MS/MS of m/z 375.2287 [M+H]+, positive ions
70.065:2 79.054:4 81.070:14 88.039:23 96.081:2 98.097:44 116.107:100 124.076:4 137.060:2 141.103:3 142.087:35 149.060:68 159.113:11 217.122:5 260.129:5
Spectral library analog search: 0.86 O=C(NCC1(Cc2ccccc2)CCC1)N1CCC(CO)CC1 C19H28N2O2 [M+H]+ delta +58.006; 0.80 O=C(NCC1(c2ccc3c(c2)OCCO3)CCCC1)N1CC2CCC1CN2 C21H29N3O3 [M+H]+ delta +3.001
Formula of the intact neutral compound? C21H30N2O4
Give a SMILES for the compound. OCC1CCCN(C(=O)NCC2(c3ccc4c(c3)OCCO4)CCCC2)C1
Instrument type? Bruker timsTOF Pro 2
Energy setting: 40 eV
Collision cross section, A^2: 185.2
